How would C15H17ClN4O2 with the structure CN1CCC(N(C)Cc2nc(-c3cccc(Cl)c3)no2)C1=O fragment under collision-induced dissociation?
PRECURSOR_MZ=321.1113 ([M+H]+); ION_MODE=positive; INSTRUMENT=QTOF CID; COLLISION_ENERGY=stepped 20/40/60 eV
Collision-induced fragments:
70.0653	109	C4H8N+
72.0809	177	C4H10N+
98.0603	34	C5H8NO+
113.1080	256	C6H13N2+
141.1029	999	C7H13N2O+
321.1118	21	C15H18ClN4O2+
